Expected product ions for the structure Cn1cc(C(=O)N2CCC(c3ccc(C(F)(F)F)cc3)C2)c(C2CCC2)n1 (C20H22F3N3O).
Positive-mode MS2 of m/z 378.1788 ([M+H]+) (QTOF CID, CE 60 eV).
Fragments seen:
<x>82.0291 94.0654 109.0426 123.0557 130.0780 135.0560 135.0923 137.0715 159.0424 164.0438 179.0675 199.0736</x>
<RelativeIntensity>0.13 0.13 0.09 1.00 0.15 0.53 0.17 0.18 0.43 0.17 0.19 0.14</RelativeIntensity>
<annotation>"C4H4NO+" "" "" "C6H7N2O+" "" "C7H7N2O+" "" "C7H9N2O+" "C8H6F3+" "" "" "C11H10F3+"</annotation>
Collision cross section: 194.2
